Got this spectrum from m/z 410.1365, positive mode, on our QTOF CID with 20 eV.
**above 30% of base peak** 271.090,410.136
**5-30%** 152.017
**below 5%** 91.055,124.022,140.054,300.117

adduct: [M+H]+
precursor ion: C22H24N3OS2+
diagnostic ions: 91.055 = benzyl/tropylium
formula: C22H23N3OS2
rdbe: 13
groups: amide, tertiary amine, benzene ring, thiophene, thiazole
smiles: c12sccc1CN(C(CNC(=O)c1scnc1C1CC1)c1ccccc1)CC2
name: 4-cyclopropyl-N-(2-phenyl-2-{4H,5H,6H,7H-thieno[3,2-c]pyridin-5-yl}ethyl)-1,3-thiazole-5-carboxamide
